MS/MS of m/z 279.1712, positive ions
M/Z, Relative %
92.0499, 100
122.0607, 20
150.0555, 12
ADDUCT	[M+H]+
FORMULA	C15H22N2O3
GROUPS	amide; methoxy; pyridine; pyrrolidine
SMILES	C1CN(C(=O)c2ncc(C)cc2OC)CC1OC(C)C
INSTRUMENT	Bruker timsTOF Pro 2
COLLISION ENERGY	40 eV
CCS	165.2
